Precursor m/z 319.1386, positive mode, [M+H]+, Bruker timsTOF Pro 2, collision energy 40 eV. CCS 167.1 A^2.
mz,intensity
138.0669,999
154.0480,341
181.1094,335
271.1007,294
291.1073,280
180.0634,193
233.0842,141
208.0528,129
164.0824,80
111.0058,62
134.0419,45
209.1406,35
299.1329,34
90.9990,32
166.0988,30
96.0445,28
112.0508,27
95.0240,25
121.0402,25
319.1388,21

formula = C13H17F3N4O2
smiles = n1ccc(OCC)nc1N1CCN(C(=O)CC(F)(F)F)CC1
name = 1-[4-(4-ethoxypyrimidin-2-yl)piperazin-1-yl]-3,3,3-trifluoropropan-1-one
